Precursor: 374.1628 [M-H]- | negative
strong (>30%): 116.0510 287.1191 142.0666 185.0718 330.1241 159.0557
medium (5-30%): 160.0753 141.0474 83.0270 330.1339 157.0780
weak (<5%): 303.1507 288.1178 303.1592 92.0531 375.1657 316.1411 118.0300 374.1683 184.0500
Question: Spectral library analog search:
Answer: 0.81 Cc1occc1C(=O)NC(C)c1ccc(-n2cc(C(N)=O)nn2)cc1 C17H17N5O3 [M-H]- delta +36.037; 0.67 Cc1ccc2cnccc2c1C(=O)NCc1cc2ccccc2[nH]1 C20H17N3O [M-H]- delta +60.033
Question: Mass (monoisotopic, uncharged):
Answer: 375.1695
Question: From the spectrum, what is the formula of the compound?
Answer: C21H21N5O2
Question: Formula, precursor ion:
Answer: C21H20N5O2-
Question: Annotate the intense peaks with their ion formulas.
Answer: 330.1241 C20H16N3O2-; 288.1178 C18H14N3O-; 185.0718 C11H9N2O-; 157.0780 C10H9N2-; 142.0666 C10H8N-; 116.0510 C8H6N-
Question: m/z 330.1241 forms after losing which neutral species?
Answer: CH4N2
Question: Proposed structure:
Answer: CC(NC(=O)c1ccc2c(c1)CCC2)c1ccc(-n2cc(C(N)=O)nn2)cc1
Question: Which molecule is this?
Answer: 1-(4-{1-[(2,3-dihydro-1H-inden-5-yl)formamido]ethyl}phenyl)-1H-1,2,3-triazole-4-carboxamide
Question: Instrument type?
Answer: Bruker timsTOF Pro 2
Question: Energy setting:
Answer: 40 eV
Question: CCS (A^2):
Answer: 207.0
